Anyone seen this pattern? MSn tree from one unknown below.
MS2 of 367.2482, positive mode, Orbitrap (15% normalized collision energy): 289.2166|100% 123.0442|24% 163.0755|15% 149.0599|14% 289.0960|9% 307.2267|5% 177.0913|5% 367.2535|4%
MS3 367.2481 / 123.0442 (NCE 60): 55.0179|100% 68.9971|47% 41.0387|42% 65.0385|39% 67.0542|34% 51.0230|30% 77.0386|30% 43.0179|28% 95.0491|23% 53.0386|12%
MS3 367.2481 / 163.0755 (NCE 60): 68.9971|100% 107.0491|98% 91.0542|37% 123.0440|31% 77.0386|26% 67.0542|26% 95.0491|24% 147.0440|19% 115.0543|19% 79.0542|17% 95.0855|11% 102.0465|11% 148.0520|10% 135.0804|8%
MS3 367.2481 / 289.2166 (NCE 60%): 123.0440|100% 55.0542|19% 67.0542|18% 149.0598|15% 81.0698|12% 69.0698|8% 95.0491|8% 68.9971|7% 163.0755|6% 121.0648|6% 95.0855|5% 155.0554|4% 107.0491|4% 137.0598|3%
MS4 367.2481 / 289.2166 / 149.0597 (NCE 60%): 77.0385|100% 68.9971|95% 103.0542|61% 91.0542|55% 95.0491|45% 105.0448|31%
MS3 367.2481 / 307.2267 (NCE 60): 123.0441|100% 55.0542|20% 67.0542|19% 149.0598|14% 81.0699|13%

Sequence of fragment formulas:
C21H35O5+, minus C14H28O3 gives C7H7O2+
C21H35O5+, minus C11H24O3 gives C10H11O2+
C21H35O5+, minus C2H6O3 gives C19H29O2+, minus C10H20 gives C9H9O2+
C21H35O5+, minus C2H4O2 gives C19H31O3+
Which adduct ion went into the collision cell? [M+H]+
What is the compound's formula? C21H34O5
Class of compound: Fatty Acyls / Fatty alcohols
Enter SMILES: CC(=O)OC(CCCCCCCCCC(C)O)Cc1cc(O)cc(O)c1
